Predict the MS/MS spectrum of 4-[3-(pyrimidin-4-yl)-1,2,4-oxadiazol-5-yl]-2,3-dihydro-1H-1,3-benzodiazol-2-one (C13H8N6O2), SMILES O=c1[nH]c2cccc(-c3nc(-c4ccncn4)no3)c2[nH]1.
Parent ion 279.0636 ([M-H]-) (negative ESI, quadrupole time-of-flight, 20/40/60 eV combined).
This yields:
Big peaks [above 30% of base peak]: 279.063
Mid-size peaks [5-30%]: 119.036 / 129.033 / 157.028 / 174.031 / 200.034 / 224.058 / 236.057 / 251.069
Small peaks [below 5%]: 132.032 / 197.046 / 249.053 / 278.055
